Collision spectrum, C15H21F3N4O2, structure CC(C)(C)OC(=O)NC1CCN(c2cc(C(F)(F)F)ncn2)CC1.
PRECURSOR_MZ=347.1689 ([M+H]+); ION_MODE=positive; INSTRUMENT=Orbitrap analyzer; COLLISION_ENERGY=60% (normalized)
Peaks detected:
strong, 30-100% at m/z 247.116, 176.043, 70.065, 230.090.
medium, 5-30% at m/z 149.032, 273.096, 202.058, 164.043.
